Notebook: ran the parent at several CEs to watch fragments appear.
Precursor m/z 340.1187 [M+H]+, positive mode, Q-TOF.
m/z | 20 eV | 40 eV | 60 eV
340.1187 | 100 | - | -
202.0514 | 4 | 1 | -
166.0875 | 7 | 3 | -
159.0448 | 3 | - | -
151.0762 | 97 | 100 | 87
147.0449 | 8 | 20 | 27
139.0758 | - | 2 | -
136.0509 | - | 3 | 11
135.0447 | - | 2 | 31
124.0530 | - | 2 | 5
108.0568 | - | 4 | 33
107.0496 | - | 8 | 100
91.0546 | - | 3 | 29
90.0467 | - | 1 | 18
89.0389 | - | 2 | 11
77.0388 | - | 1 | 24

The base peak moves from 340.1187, C19H18NO5+, at the lowest energy to 107.0496, C7H7O+, at the highest.
Q: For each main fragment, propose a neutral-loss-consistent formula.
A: 151.0762 C9H11O2+, 147.0449 C9H7O2+, 135.0447 C8H7O2+, 107.0496 C7H7O+, 91.0546 C7H7+, 90.0467 C7H6+, 89.0389 C7H5+, 77.0388 C6H5+
Q: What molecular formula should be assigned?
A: C19H17NO5
Q: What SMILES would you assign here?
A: COc1ccc(CNC(=O)c2cc(=O)c3ccccc3o2)cc1OC
